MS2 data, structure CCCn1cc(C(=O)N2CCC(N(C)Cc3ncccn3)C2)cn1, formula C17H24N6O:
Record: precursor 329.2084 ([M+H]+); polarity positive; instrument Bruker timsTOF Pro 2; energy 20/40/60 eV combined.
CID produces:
s above 30% of base peak: 329.2090 [C17H25N6O+], 206.1297 [C11H16N3O+], 137.0716 [C7H9N2O+], 95.0242 [C4H3N2O+] | m 5-30%: 301.1772 [C15H21N6O+], 124.0876 [C6H10N3+] | w below 5%: 219.1250 [C11H15N4O+], 96.0447 [C5H6NO+], 81.0447 [C4H5N2+]
Collision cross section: 179.4
